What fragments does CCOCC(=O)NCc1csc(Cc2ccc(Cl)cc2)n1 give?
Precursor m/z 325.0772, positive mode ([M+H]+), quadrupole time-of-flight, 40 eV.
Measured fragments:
70.9949, 15
125.0158, 100 "C7H6Cl+"
150.0110, 2
187.0455, 3 "C11H9NS+"
222.0143, 49 "C11H9ClNS+"
